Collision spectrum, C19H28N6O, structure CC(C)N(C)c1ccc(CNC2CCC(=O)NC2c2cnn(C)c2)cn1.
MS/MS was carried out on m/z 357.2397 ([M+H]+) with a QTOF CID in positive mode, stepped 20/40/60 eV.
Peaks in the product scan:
low, below 5%	201.114 [C11H13N4+]; 105.045 [C6H5N2+]; 80.050 [C5H6N+]
mid, 5-30%	93.058 [C6H7N+]; 94.066 [C6H8N+]; 95.062 [C5H7N2+]
high, above 30% of base peak	163.124 [C10H15N2+]; 121.077 [C7H9N2+]; 357.240 [C19H29N6O+]
Ion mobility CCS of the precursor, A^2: 189.0
